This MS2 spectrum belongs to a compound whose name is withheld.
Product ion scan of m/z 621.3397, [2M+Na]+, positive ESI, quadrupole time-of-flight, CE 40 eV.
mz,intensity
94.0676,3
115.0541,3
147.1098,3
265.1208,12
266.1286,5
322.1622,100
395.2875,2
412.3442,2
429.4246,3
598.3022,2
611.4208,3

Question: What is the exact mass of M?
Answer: 299.1746
Question: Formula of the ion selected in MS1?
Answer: C32H42N10NaO2+
Question: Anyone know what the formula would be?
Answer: C16H21N5O
Question: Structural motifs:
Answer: amide; benzene ring
Question: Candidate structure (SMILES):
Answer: CC1CCCC(NC(=O)c2cccc(-n3cnnn3)c2)C1C
